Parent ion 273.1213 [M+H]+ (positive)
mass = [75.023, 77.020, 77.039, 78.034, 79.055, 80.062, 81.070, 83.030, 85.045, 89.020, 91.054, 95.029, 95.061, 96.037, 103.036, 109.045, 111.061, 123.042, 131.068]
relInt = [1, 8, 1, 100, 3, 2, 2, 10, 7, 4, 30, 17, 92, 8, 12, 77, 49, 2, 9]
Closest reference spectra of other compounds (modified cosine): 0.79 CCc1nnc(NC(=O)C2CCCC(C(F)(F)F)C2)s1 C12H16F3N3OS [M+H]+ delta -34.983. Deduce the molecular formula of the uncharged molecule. C13H15F3N2O. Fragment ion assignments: 111.061 C7H8F+; 95.061 C5H7N2+; 78.034 C5H4N+. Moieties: amide, pyridine, trifluoromethyl. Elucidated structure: n1ccccc1NC(=O)C1CCCC(C(F)(F)F)C1. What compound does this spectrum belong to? N-(pyridin-2-yl)-3-(trifluoromethyl)cyclohexane-1-carboxamide. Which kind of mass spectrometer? Bruker timsTOF Pro 2. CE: 60 eV. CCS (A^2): 160.6.
